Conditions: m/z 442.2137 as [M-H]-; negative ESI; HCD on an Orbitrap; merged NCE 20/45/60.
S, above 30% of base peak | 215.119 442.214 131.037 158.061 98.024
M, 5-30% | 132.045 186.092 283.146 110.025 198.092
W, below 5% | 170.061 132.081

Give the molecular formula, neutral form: C27H29N3O3
Major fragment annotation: 215.119 C13H15N2O-, 158.061 C10H8NO-, 132.045 C8H6NO-, 131.037 C8H5NO-, 98.024 C4H4NO2-
What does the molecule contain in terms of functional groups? amide; lactam; benzene ring; piperidine
Output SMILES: O=C1Nc2ccccc2C1C1CCN(C(=O)C2CC(=O)N(c3ccc4c(c3)CCC4)C2)CC1
